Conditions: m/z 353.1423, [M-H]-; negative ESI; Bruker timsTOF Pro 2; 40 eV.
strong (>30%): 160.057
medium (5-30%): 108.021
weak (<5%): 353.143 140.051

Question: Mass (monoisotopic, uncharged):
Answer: 354.1492
Question: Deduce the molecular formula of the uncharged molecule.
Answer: C19H19FN4O2
Question: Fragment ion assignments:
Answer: 160.057 C10H7FN-; 140.051 C10H6N-; 108.021 C4H2N3O-
Question: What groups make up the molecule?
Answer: amide; benzene ring; pyridine; pyrazole; aryl fluoride
Question: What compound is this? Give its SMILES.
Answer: Cc1cc(C(=O)Nc2cnn(CC3CCCO3)c2)c2ccc(F)cc2n1
